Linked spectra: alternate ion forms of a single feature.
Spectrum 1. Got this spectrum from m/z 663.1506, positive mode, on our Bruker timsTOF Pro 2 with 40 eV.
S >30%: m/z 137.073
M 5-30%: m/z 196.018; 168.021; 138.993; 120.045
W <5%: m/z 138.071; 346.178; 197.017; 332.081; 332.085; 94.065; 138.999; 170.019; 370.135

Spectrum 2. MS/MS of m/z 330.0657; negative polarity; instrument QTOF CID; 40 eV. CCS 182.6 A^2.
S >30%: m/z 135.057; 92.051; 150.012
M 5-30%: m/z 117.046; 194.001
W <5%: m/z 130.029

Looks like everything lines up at 331.0717 from 663.1506 as [2M+H]+; 331.0730 from 330.0657 as [M-H]- neutral.
Question: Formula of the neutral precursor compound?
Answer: C16H14ClN3O3
Question: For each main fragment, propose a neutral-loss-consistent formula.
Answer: from the [2M+H]+ precursor, 168.021 C8H7ClNO+; 138.993 C7H4ClO+; 120.045 C7H6NO+
Question: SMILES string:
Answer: NC(=O)c1ccc(NC(=O)CNC(=O)c2cccc(Cl)c2)cc1
